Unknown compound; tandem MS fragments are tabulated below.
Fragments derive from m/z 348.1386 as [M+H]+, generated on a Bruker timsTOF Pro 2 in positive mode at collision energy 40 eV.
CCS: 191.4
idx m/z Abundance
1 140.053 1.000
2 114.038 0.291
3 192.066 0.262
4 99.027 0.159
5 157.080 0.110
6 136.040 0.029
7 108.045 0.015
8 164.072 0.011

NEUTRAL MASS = 347.1304
PRECURSOR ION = C17H22N3O3S+
FRAGMENTS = 192.066 C10H10NO3+, 157.080 C7H13N2S+, 140.053 C7H10NS+, 114.038 C5H8NS+
FORMULA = C17H21N3O3S
RDBE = 9
GROUPS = amide; phenol; benzene ring; thiazole
SMILES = CCC(=O)Nc1ccc(O)c(C(=O)NC(C)c2sc(C)nc2C)c1
NAME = N-[1-(2,4-dimethyl-1,3-thiazol-5-yl)ethyl]-2-hydroxy-5-propanamidobenzamide
